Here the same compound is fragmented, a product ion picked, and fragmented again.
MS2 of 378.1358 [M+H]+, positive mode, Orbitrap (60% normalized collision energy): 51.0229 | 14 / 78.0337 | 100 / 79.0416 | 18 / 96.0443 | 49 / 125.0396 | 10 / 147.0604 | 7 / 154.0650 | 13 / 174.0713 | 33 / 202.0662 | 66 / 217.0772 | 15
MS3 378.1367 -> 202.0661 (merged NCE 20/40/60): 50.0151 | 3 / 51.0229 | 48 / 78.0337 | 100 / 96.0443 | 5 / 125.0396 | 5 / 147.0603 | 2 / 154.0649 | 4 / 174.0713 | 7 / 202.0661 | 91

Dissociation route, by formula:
C20H17FN5O2+ -(C8H8N4O)-> C12H9FNO+
formula	C20H16FN5O2
smiles	O=C(Cn1nnc2ccccc21)NCc1ccc(Oc2cccnc2)c(F)c1
